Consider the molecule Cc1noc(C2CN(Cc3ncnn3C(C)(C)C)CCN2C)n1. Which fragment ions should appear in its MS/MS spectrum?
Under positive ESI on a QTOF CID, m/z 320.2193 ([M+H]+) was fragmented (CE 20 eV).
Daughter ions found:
[98.085,0.07] [C5H10N2+]  [111.092,0.15] [C6H11N2+]  [180.125,1.00] [C8H14N5+]  [195.125,0.09] [C9H15N4O+]  [236.187,0.78] [C12H22N5+]  [264.157,0.24] [C11H18N7O+]  [320.220,0.21] [C15H26N7O+]
CCS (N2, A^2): 174.3
